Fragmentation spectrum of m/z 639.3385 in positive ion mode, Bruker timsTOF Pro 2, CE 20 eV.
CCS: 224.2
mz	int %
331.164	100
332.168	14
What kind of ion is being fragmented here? [2M+Na]+. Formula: C17H20N6.
